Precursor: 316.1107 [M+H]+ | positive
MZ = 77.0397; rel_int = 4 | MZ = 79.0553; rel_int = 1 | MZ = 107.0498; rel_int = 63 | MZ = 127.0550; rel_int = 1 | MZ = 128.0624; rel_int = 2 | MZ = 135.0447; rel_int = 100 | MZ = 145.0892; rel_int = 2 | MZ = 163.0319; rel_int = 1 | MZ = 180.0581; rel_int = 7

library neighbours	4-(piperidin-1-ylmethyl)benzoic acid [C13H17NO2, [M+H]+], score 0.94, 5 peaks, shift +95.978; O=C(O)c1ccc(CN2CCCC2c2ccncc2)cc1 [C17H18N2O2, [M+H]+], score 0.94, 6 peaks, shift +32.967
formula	C18H18ClNO2
fragments	180.0581 C10H11ClN+; 135.0447 C8H7O2+; 107.0498 C7H7O+
diagnostic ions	77.0397 = phenyl
smiles	O=C(O)c1ccc(CN2CCC(c3ccc(Cl)cc3)C2)cc1
instrument	Bruker timsTOF Pro 2
collision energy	40 eV
ccs	182.2
